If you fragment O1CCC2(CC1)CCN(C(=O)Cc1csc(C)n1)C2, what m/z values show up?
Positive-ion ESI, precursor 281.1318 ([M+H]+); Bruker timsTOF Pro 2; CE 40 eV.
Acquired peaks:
70.9960; 5
112.0223; 100
140.0173; 6
142.1232; 91
281.1326; 9
Collision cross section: 167.4
